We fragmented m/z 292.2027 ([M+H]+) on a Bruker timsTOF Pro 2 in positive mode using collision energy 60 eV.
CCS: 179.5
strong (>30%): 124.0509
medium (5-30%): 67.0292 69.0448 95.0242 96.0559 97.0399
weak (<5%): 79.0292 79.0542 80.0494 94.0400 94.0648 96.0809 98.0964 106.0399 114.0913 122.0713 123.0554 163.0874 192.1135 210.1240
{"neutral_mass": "291.1947", "fragments": "124.0509 C5H6N3O+; 96.0559 C4H6N3+; 95.0242 C4H3N2O+", "formula": "C16H25N3O2", "groups": "alcohol; aniline nitrogen; piperidine", "smiles": "CC1(O)CCN(c2cncc(OCC3CCCC3)n2)CC1"}
